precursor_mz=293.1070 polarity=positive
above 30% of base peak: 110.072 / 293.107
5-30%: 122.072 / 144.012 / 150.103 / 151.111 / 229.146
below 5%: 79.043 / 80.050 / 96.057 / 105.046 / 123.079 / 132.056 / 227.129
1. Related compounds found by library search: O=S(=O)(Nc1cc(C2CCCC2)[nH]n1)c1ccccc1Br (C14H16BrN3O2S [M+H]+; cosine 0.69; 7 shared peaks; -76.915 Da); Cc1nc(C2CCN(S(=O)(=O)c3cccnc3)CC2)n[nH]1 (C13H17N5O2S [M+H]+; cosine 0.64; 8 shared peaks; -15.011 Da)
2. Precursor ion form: [M+H]+
3. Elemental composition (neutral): C13H16N4O2S
4. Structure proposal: O=S(=O)(Nc1cc(C2CCCC2)[nH]n1)c1cccnc1
5. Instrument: Bruker timsTOF Pro 2
6. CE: 20/40/60 eV combined
7. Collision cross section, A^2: 171.6
